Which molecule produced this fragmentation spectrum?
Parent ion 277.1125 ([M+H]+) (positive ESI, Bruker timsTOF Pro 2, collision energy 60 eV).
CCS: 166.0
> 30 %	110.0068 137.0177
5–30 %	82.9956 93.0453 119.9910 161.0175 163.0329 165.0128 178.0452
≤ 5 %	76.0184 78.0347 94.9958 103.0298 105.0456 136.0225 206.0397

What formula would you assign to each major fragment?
178.0452 C8H8N3S+; 163.0329 C8H7N2S+; 161.0175 C8H5N2S+
Which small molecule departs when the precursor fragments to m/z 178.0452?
C5H9NO
Which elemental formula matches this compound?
C13H16N4OS
Rings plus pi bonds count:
8
Can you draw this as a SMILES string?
Cc1nc(N)c2c(C)c(C(=O)N3CCCC3)sc2n1
Best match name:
2,5-dimethyl-6-(pyrrolidine-1-carbonyl)thieno[2,3-d]pyrimidin-4-amine
